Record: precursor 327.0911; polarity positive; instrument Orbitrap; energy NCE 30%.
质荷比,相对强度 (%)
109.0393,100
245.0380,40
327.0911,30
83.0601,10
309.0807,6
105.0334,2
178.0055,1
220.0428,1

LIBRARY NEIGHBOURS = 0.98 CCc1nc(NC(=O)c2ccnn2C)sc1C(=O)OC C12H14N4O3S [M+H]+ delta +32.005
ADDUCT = [M+H]+
FORMULA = C16H14N4O2S
PRECURSOR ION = C16H15N4O2S+
FRAGMENTS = 309.0807 C16H13N4OS+; 245.0380 C12H9N2O2S+; 109.0393 C5H5N2O+; 83.0601 C4H7N2+
SMILES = CC(=O)c1sc(NC(=O)c2ccnn2C)nc1-c1ccccc1
